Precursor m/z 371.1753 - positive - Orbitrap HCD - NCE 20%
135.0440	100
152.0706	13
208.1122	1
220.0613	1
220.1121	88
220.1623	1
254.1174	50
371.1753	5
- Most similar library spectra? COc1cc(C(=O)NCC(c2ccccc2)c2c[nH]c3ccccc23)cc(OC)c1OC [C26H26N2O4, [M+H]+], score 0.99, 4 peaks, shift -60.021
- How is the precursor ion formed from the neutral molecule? [M+H]+
- Assigned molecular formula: C24H22N2O2
- Any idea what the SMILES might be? COc1ccccc1C(=O)NCC(c1ccccc1)c1c[nH]c2ccccc12
